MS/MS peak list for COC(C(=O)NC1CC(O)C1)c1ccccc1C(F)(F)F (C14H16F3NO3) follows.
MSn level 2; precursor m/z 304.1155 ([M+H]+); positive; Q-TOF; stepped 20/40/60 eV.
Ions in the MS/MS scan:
Peak m/z | Intensity
86.060 | 0.08
107.029 | 0.05
109.045 | 0.04
127.036 | 0.06
133.046 | 0.06
134.041 | 0.41
139.036 | 0.10
154.047 | 0.48
155.031 | 0.08
159.042 | 0.16
174.053 | 0.19
180.063 | 0.06
182.042 | 0.06
189.053 | 0.10
202.048 | 0.07
244.095 | 1.00
252.083 | 0.10
272.090 | 0.28
284.110 | 0.16
304.115 | 0.13
CCS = 161.6
